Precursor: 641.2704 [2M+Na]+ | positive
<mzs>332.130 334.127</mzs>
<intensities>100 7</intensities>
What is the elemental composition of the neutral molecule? C16H23NO3S. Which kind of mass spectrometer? Bruker timsTOF Pro 2. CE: 40 eV. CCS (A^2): 249.0.
